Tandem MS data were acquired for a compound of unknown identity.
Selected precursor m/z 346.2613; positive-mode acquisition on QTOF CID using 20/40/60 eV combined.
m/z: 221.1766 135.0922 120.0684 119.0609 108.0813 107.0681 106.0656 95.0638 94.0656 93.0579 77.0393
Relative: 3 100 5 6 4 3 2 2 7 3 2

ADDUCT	[M+H]+
FORMULA	C19H31N5O
RDBE	7
NAME	N-cyclohexyl-4-[(5-cyclopropyl-1-methyl-1H-pyrazol-4-yl)methyl]piperazine-1-carboxamide
SMILES	Cn1ncc(CN2CCN(C(=O)NC3CCCCC3)CC2)c1C1CC1
